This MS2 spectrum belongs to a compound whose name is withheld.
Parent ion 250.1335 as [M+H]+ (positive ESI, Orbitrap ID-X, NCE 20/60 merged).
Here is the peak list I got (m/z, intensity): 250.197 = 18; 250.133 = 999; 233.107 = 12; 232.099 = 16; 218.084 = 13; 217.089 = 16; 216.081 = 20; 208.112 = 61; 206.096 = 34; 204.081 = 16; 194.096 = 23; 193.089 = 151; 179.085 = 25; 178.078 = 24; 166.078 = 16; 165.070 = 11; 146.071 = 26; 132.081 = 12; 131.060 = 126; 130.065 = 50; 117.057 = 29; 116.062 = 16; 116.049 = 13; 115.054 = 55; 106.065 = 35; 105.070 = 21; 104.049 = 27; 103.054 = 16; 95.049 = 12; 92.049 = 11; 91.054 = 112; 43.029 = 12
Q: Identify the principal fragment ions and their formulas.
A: 208.112 C15H14N+; 193.089 C14H11N+; 131.060 C8H7N2+; 115.054 C9H7+; 91.054 C7H7+
Q: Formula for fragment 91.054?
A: C7H7+
Q: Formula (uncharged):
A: C16H15N3
Q: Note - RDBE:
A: 11
Q: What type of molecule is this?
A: Organoheterocyclic compounds > Benzazepines > Dibenzazepines
Q: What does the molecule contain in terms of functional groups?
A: aniline nitrogen, guanidine, benzene ring
Q: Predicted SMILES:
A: NC1=NCC2c3ccccc3Cc3ccccc3N12
Q: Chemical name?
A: epinastine
